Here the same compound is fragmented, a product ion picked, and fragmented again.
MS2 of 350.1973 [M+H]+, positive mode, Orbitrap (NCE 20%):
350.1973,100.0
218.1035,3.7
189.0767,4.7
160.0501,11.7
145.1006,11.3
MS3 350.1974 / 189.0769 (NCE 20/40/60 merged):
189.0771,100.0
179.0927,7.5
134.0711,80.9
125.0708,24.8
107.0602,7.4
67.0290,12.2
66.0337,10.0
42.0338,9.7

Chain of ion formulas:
C20H24N5O+, minus C11H15N gives C9H9N4O+
From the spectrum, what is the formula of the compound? C20H23N5O
Candidate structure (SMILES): Cc1cc(C)n2nc(CC(=O)N3CCCC3c3ccccc3C)nc2n1
